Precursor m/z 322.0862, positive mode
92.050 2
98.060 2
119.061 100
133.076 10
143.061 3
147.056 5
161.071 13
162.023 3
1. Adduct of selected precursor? [M+H]+
2. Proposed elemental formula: C14H15N3O4S
3. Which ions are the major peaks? 162.023 C5H8NO3S+; 161.071 C9H9N2O+; 147.056 C8H7N2O+; 133.076 C8H9N2+; 119.061 C7H7N2+
4. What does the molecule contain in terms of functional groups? lactam; aniline nitrogen; sulfonamide; benzene ring
5. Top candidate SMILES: Cc1noc(C)c1S(=O)(=O)N1c2ccccc2NC(=O)C1C
6. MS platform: Bruker timsTOF Pro 2
7. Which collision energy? 40 eV
8. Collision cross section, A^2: 163.8
